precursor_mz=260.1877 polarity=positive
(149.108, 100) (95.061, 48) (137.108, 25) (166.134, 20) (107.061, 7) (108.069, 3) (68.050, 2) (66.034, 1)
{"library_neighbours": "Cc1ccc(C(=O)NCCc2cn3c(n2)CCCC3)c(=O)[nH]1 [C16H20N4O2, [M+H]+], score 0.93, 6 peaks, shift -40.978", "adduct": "[M+H]+", "neutral_mass": "259.1797", "candidate_formulas": "C11H22FN5O (-1.6 ppm), C14H21N5 (+2.8 ppm), C13H26ClN3 (-4.3 ppm), C13H25NO4 (+8.0 ppm)", "formula": "C14H21N5", "fragments": "166.134 C9H16N3+; 149.108 C9H13N2+; 137.108 C8H13N2+; 108.069 C6H8N2+; 107.061 C6H7N2+; 95.061 C5H7N2+", "rdbe": "7", "smiles": "Cc1n[nH]cc1CNCCc1cn2c(n1)CCCC2", "instrument": "Bruker timsTOF Pro 2", "collision_energy": "40 eV"}
